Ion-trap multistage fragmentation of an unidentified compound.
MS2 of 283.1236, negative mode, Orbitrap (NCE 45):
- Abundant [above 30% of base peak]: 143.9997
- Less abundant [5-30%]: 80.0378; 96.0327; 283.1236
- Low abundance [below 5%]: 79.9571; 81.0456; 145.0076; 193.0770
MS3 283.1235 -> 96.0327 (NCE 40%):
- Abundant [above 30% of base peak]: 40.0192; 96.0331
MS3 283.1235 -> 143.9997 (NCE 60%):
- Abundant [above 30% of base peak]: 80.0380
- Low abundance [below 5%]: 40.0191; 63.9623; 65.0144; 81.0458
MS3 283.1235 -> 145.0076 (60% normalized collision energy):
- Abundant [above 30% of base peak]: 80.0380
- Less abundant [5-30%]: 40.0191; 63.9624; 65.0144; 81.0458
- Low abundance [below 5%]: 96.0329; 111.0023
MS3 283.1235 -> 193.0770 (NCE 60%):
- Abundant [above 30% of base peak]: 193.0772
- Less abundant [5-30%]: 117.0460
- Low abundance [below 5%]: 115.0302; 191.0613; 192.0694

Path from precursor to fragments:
C12H19N4O2S- -(C8H15N2)-> C4H4N2O2S-
C12H19N4O2S- -(C8H14N2)-> C4H5N2O2S-
Q: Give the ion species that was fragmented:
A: [M-H]-
Q: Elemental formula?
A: C12H20N4O2S
Q: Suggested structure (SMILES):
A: Cc1[nH]ncc1S(=O)(=O)N1CC2CCCC(N)C2C1
